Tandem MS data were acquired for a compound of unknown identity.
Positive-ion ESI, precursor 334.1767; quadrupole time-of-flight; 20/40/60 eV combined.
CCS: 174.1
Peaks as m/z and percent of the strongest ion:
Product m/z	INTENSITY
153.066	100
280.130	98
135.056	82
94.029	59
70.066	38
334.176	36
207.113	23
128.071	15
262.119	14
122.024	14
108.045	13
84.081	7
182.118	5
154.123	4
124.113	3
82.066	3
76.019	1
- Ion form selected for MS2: [M+H]+
- exact_mass_neutral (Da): 333.1689
- Major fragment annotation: 280.130 C13H18N3O4+, 262.119 C13H16N3O3+, 207.113 C11H15N2O2+, 153.066 C7H9N2O2+, 135.056 C7H7N2O+, 128.071 C6H10NO2+, 94.029 C5H4NO+, 70.066 C4H8N+
- Single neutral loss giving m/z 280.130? C4H6
- Best-fit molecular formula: C17H23N3O4
- rdbe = 8
- Groups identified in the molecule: amide; pyridine; pyrrolidine
- Structure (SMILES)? CNC(=O)c1cc(OC2CCN(C(=O)COCC3CC3)C2)ccn1
